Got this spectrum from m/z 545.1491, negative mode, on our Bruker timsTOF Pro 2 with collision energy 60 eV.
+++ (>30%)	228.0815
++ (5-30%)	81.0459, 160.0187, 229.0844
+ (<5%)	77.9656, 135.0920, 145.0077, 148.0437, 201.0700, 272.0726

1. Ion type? [2M-H]-
2. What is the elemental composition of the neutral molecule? C10H15N3O4S
3. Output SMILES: Cn1cc(S(=O)(=O)N2CCCC(C(=O)O)C2)cn1
